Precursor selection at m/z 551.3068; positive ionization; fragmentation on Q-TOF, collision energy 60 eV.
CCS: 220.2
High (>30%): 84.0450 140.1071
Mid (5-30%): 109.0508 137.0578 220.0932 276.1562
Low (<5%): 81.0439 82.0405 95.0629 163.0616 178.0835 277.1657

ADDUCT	[2M+H]+
NEUTRAL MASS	275.1495
FORMULA	C12H17N7O
NAME	1-tert-butyl-4-({[1,2,3,4]tetrazolo[1,5-b]pyridazin-6-yl}amino)pyrrolidin-2-one
SMILES	C1C(=O)N(C(C)(C)C)CC1Nc1ccc2nnnn2n1
